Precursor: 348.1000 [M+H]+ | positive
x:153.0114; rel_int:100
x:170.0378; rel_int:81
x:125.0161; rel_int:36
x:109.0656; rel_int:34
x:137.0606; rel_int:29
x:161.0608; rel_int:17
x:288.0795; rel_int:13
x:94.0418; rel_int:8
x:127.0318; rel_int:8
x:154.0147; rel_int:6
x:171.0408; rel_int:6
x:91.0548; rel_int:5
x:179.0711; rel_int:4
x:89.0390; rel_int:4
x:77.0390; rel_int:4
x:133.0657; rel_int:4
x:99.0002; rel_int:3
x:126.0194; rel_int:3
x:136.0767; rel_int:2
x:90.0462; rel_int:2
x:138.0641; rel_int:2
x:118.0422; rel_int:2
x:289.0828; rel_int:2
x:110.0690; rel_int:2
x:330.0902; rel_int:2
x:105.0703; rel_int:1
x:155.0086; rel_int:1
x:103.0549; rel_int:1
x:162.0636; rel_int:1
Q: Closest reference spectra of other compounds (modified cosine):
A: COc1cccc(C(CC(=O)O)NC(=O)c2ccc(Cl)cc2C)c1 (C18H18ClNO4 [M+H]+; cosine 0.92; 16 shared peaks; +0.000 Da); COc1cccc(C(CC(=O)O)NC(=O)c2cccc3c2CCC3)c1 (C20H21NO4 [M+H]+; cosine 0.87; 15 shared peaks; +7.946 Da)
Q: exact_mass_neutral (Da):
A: 347.0924
Q: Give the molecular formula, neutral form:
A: C18H18ClNO4
Q: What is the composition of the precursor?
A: C18H19ClNO4+
Q: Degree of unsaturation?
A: 10
Q: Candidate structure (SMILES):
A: COc1cccc(C(CC(=O)O)NC(=O)c2cccc(C)c2Cl)c1
Q: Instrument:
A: Bruker timsTOF Pro 2
Q: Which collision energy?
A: 20/40/60 eV combined
Q: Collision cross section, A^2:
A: 180.0
